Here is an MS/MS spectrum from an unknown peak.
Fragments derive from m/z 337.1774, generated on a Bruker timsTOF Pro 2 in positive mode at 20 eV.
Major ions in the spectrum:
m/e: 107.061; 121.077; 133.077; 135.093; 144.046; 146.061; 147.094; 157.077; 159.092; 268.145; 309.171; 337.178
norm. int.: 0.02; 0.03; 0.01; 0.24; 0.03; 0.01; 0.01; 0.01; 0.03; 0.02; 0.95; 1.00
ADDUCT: [M+H]+
NEUTRAL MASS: 336.1699
PRECURSOR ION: C18H21N6O+
FRAGMENTS: 135.093 C8H11N2+; 121.077 C7H9N2+
FORMULA: C18H20N6O
GROUPS: amide, benzene ring, pyridine
SMILES: CN(Cc1ccc(N(C)C)nc1)C(=O)c1cccc(-n2ccnn2)c1
